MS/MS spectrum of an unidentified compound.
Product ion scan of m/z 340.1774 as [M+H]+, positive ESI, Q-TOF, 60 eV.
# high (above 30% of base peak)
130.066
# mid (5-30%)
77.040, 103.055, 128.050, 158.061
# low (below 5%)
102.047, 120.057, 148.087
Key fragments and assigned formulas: 158.061 C10H8NO+; 130.066 C9H8N+; 128.050 C9H6N+; 77.040 C6H5+
Any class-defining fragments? 77.040 = phenyl
What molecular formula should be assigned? C18H21N5O2
Assigned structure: Cn1ccc2c(C(=O)NCC3CC(c4nnc[nH]4)CC3O)cccc21
